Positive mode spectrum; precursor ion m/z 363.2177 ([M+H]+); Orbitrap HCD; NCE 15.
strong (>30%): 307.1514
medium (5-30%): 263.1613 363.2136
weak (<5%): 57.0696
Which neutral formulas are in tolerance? C18H31FO6 (-0.1 ppm), C22H26N4O (-0.7 ppm), C14H30N6O3S (+1.1 ppm); 18 CHNOPSFCl formulas within 5 ppm
Formula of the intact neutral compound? C22H26N4O
Formula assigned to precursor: C22H27N4O+
Known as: 1-[2-(4-ETHYLPHENYL)IMIDAZO[1,2-A]PYRIDINE-6-CARBONYL]-4-METHYL-1,4-DIAZEPANE
Canonical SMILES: c1(C(=O)N2CCCN(C)CC2)ccc2nc(-c3ccc(CC)cc3)cn2c1
